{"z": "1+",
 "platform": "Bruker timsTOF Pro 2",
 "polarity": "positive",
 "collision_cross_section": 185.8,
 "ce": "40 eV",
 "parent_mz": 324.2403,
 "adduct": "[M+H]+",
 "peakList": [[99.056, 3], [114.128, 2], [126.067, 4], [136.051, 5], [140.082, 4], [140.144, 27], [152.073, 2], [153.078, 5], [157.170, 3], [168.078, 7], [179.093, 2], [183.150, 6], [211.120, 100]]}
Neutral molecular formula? C16H29N5O2
Proposed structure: COCCn1cc(NC(=O)NCCN2CC(C)CC(C)C2)cn1
Name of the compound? 1-[2-(3,5-dimethylpiperidin-1-yl)ethyl]-3-[1-(2-methoxyethyl)-1H-pyrazol-4-yl]urea
